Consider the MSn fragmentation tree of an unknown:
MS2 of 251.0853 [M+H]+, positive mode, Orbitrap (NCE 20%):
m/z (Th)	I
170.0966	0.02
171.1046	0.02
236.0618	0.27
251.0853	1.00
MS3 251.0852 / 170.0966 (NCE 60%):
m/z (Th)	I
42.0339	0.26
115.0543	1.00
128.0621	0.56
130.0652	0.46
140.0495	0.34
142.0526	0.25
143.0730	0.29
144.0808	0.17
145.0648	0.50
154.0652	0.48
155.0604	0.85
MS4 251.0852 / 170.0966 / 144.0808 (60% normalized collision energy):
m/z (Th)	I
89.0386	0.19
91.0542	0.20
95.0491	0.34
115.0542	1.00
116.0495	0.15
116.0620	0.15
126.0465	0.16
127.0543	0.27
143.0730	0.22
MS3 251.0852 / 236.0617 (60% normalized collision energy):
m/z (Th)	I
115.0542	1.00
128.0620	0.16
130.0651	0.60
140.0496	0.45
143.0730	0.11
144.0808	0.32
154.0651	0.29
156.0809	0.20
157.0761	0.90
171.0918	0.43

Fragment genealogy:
C12H15N2O2S+, minus H3NO2S gives C12H12N+, minus C2H2 gives C10H10N+
C12H15N2O2S+, minus CH3 gives C11H12N2O2S+
{"formula": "C12H14N2O2S", "class": "Naphthalenes / Naphthalene sulfonic acids and derivatives", "name": "Dansylamide", "smiles": "CN(C)c1cccc2c(S(N)(=O)=O)cccc12"}
